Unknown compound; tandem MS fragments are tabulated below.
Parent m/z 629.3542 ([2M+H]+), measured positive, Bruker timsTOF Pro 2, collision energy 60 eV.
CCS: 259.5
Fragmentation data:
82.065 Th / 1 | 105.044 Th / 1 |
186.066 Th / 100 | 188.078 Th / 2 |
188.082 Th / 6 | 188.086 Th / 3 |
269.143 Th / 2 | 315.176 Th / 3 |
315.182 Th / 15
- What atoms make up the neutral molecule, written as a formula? C17H22N4O2
- Report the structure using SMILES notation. CCOC1CCN(C(=O)c2cn(C)nc2-c2cccnc2)CC1
